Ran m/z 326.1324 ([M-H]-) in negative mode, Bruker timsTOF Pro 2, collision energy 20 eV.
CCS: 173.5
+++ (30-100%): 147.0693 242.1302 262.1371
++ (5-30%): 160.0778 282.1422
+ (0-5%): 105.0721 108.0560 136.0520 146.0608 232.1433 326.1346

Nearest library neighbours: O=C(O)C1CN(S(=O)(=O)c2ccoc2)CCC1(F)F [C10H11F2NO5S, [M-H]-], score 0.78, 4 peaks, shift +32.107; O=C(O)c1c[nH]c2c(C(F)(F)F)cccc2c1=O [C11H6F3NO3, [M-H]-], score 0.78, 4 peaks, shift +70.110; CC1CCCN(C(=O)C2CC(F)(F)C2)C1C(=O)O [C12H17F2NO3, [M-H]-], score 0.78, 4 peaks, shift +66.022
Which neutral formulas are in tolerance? C15H19F2N3O3 (+0.7 ppm), C16H23FNO3P (-0.9 ppm), C15H22FN3O2S (-6.1 ppm), C15H19F6N (-7.6 ppm); 41 CHNOPSFCl formulas within 10 ppm
Which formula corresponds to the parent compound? C15H19F2N3O3
State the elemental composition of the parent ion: C15H18F2N3O3-
Ring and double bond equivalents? 7
Molecular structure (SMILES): OC(=O)C(NC(=O)CC12CCCCC1C2(F)F)c1ccnn1C
